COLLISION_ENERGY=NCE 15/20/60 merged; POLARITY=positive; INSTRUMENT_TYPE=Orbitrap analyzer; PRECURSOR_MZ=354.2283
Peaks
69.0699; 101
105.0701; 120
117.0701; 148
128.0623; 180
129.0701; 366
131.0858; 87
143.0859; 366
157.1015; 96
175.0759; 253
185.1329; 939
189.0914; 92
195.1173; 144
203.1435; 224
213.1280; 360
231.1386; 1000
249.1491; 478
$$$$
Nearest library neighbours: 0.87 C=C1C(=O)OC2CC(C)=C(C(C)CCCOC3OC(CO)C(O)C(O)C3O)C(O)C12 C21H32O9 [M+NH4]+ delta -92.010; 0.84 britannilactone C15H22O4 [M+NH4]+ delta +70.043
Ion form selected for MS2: [M+NH4]+
Formulas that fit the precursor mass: C12H28N6O3S (+0.3 ppm), C16H29FO6 (-1.0 ppm), C15H24F4N4 (+2.3 ppm), C19H28O5 (+2.4 ppm), C17H30F2O2S (+3.0 ppm); 14 CHNOPSFCl formulas within 5 ppm
Based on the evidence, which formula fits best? C19H28O5
Give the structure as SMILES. C=C1C(=O)OC2CC(C)=C(C(C)CCCO)C(OC(=O)C(C)C)C12
Identified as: 6-O-Isobutyrylbritannilactone
Name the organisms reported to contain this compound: Pentanema britannicum, Inula japonica
